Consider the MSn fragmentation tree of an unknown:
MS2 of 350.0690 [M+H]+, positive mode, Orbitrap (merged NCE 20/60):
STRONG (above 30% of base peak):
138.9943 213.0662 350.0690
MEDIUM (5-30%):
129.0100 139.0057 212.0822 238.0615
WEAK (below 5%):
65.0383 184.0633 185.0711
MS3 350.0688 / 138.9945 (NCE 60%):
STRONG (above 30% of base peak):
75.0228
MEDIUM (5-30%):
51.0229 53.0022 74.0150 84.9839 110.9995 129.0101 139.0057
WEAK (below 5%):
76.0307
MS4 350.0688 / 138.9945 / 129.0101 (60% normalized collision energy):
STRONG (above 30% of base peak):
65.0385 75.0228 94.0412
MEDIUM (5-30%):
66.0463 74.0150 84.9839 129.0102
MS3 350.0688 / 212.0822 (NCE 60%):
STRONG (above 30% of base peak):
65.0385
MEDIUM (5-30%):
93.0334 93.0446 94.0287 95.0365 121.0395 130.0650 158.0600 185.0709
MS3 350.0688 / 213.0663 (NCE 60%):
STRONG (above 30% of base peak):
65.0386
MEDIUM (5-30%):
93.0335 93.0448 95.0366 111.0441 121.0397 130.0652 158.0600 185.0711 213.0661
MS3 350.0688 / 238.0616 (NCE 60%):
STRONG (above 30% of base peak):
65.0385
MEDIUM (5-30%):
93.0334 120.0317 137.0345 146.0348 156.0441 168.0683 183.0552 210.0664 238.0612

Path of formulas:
C19H13ClN3O2+, minus C12H9N3O gives C7H4ClO+
C19H13ClN3O2+, minus C7H3ClO gives C12H10N3O+
C19H13ClN3O2+, minus C6H5Cl gives C13H8N3O2+
1. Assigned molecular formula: C19H12ClN3O2
2. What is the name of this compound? N-[5-(1,3-benzoxazol-2-yl)pyridin-3-yl]-3-chlorobenzamide
3. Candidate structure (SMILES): O=C(Nc1cncc(-c2nc3ccccc3o2)c1)c1cccc(Cl)c1
